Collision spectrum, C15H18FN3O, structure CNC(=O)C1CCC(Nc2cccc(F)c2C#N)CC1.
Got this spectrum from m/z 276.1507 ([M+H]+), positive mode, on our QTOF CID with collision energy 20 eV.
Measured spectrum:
(140.1079, 999) = C8H14NO+; (245.1097, 126) = C14H14FN2O+; (83.0858, 107) = C6H11+; (276.1513, 65) = C15H19FN3O+
CCS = 162.1
